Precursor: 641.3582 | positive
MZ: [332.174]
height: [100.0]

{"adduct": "[2M+Na]+", "neutral_mass": "309.1841", "formula": "C19H23N3O", "instrument": "Bruker timsTOF Pro 2", "collision_energy": "20 eV", "ccs": "270.8"}
